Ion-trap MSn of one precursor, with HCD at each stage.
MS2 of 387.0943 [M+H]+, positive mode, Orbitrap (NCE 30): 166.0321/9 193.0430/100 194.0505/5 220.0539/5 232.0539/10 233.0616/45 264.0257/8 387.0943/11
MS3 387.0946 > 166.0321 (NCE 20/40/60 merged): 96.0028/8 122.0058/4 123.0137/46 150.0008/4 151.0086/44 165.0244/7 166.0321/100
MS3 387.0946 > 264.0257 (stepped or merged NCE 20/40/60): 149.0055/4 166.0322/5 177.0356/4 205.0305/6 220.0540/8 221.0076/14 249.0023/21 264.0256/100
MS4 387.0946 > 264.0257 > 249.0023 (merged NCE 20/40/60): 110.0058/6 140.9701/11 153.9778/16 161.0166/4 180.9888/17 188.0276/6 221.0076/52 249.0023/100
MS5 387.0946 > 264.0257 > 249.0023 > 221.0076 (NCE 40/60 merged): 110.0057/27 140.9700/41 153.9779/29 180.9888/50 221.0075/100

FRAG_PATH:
C18H19N4O2S2+ -(C10H11N3OS)-> C8H8NOS+
C18H19N4O2S2+ -(C7H9NO)-> C11H10N3OS2+ -(CH3)-> C10H7N3OS2+ -(CO)-> C9H7N3S2+
1. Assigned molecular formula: C18H18N4O2S2
2. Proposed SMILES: COc1ccc2c(c1)SCC(NNC1=Nc3ccc(OC)cc3SC1)=N2
